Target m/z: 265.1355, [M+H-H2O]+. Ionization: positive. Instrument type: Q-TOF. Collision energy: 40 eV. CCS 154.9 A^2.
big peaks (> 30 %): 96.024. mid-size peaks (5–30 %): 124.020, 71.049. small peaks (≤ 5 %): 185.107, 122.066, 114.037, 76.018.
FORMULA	C14H19FN2O3
RDBE	6
SMILES	COCC1CN(C(=O)c2ccc(F)cn2)CC(C)(C)O1
